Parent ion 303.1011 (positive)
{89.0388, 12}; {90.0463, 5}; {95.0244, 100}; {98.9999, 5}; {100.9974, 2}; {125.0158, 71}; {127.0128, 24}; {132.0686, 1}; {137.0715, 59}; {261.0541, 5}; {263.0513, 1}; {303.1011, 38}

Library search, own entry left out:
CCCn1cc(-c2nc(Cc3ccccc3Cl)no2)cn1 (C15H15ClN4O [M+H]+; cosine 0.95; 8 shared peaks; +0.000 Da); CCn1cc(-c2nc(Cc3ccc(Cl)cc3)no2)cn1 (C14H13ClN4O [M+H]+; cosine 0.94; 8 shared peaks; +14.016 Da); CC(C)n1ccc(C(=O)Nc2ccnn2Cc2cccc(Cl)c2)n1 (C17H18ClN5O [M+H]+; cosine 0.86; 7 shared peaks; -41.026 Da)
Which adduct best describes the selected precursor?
[M+H]+
What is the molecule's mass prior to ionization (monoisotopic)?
302.0934
Possible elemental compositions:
C15H15ClN4O (+1.3 ppm), C15H17F3OS (-4.6 ppm), C8H12ClFN10 (+6.4 ppm), C16H10N6O (+7.3 ppm); 57 CHNOPSFCl formulas within 10 ppm
Formula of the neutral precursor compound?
C15H15ClN4O
Structure, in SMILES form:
c1nn(C(C)C)cc1-c1nc(Cc2ccccc2Cl)no1
Instrument:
Bruker timsTOF Pro 2
Collision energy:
20/40/60 eV combined
CCS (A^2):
170.2
